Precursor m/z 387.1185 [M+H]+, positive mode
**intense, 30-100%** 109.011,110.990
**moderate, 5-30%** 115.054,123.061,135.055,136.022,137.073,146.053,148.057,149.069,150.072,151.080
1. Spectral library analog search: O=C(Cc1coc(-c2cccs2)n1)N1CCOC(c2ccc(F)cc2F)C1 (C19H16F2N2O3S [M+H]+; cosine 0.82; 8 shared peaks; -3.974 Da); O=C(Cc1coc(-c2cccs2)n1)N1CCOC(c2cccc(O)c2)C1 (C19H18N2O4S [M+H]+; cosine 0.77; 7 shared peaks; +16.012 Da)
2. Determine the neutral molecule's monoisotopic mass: 386.1100
3. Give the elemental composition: C20H19FN2O3S
4. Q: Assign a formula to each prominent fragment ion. 150.072 C9H9FN+, 149.069 C8H9N2O+, 148.057 C9H7FN+, 146.053 C10H7F+, 136.022 C7H6NS+, 135.055 C7H7N2O+, 123.061 C8H8F+, 115.054 C9H7+
5. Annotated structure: Cc1cc(C2CN(C(=O)Cc3coc(-c4cccs4)n3)CCO2)ccc1F
6. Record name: 1-[2-(4-fluoro-3-methylphenyl)morpholin-4-yl]-2-[2-(thiophen-2-yl)-1,3-oxazol-4-yl]ethan-1-one
7. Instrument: Bruker timsTOF Pro 2
8. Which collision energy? 60 eV
9. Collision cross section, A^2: 196.9
